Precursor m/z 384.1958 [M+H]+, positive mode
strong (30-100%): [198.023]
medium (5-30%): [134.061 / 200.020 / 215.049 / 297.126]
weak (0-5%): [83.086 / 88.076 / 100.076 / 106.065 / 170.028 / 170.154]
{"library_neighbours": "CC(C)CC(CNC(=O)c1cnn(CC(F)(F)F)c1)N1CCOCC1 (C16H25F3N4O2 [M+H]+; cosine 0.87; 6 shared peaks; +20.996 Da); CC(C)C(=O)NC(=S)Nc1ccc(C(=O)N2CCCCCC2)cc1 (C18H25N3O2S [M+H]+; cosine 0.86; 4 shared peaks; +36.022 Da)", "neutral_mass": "383.1879", "formula": "C18H29N3O4S", "fragments": "297.126 C14H21N2O3S+, 198.023 C8H8NO3S+, 134.061 C8H8NO+, 88.076 C4H10NO+, 83.086 C6H11+", "groups": "amide, tertiary amine, sulfonamide, benzene ring, morpholine", "smiles": "c1cc(S(N)(=O)=O)cc(C(=O)NCC(CC(C)C)N2CCOCC2)c1C", "name": "2-methyl-N-[4-methyl-2-(morpholin-4-yl)pentyl]-5-sulfamoylbenzamide", "instrument": "Bruker timsTOF Pro 2", "collision_energy": "40 eV", "ccs": "198.6"}
